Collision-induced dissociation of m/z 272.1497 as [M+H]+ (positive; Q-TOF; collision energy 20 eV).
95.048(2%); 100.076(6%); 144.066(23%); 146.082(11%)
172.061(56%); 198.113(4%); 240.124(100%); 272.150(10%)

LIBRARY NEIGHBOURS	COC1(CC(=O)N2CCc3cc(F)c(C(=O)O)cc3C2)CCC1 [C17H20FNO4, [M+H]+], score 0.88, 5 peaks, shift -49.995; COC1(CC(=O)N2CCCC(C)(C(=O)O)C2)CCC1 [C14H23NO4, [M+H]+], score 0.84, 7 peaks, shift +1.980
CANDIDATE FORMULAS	C13H21NO5 (+1.7 ppm), C14H17N5O (-3.3 ppm), C7H22N5O4P (+5.5 ppm), C11H18FN5O2 (-7.5 ppm), C12H22N3O2P (-9.4 ppm); 12 CHNOPSFCl formulas within 10 ppm
FORMULA	C13H21NO5
PRECURSOR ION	C13H22NO5+
FRAGMENTS	240.124 C12H18NO4+, 198.113 C10H16NO3+, 172.061 C7H10NO4+, 146.082 C6H12NO3+, 144.066 C6H10NO3+, 100.076 C5H10NO+
NEUTRAL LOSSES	CH4O (methanol) to 240.124
GROUPS	carboxylic acid, amide, methoxy, pyrrolidine
SMILES	COC1(CC(=O)N2CCC(OC)(C(=O)O)C2)CCC1
NAME	3-methoxy-1-[2-(1-methoxycyclobutyl)acetyl]pyrrolidine-3-carboxylic acid
